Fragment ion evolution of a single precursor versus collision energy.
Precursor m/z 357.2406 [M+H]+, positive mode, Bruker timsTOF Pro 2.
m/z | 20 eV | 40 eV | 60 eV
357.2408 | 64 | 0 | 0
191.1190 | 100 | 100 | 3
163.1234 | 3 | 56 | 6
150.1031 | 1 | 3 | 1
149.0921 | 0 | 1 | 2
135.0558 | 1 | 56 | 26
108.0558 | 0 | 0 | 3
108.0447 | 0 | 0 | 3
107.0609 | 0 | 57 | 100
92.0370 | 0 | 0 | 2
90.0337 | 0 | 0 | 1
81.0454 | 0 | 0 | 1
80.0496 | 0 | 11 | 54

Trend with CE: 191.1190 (C11H15N2O+) dominant early, 107.0609 (C6H7N2+) dominant late.
formula: C19H28N6O
smiles: CC(C)Cn1ncc(C(=O)NC2CCN(c3cnn(C)c3)C2)c1C1CC1
name: 5-cyclopropyl-N-[1-(1-methyl-1H-pyrazol-4-yl)pyrrolidin-3-yl]-1-(2-methylpropyl)-1H-pyrazole-4-carboxamide
